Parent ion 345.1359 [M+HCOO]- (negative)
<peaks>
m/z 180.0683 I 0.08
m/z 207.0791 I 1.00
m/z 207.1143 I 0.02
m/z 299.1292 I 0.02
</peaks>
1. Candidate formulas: C19H16N4 (+0.7 ppm), C11H17F5N4 (+1.2 ppm), C8H19ClF2N8 (-4.1 ppm); 17 CHNOPSFCl formulas within 5 ppm
2. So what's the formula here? C19H16N4
3. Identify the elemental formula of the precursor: C20H17N4O2-
4. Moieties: aniline nitrogen; benzene ring; pyridine; imidazole
5. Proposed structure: c1cncc(CNc2cccc(-c3nc4ccccc4[nH]3)c2)c1
6. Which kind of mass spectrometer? Orbitrap ID-X
7. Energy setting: 60% (normalized)
